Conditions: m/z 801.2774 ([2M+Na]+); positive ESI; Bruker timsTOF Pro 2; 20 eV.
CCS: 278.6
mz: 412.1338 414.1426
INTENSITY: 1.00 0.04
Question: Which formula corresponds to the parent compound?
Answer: C21H21F2NO4
